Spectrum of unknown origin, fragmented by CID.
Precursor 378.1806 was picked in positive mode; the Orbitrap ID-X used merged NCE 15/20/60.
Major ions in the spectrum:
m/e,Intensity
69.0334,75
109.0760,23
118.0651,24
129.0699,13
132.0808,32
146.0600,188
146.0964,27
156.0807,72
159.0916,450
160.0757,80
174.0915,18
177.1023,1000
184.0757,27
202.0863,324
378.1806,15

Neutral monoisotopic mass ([M+H]+): 378.1806 - 1.0073 = 377.1733 Da
A 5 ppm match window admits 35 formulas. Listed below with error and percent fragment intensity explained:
C17H24ClN7O +0.6 ppm, 100%
C16H24N7O2P +1.1 ppm, 100%
C22H23N3O3 -1.6 ppm, 100%
C15H20FN9O2 +2.5 ppm, 100%
Candidate C22H23N3O3 preferred (-1.6 ppm, RDBE 13); candidates such as C17H24ClN7O achieve the same coverage only with more heteroatom kinds.
Product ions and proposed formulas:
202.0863 C12H12NO2+, loss of C10H12N2O
177.1023 C10H13N2O+, loss of C12H11NO2
160.0757 C10H10NO+, loss of C12H14N2O2
159.0916 C10H11N2+, loss of C12H13NO3
156.0807 C11H10N+, loss of C11H14N2O3
146.0600 C9H8NO+, loss of C13H16N2O2
132.0808 C9H10N+, loss of C13H14N2O3
69.0334 C4H5O+, loss of C18H19N3O2
Compound: O=C1Cc2cc(CCCC(=O)Nc3ccccc3N3CCCC3=O)ccc2N1; Formula: C22H23N3O3
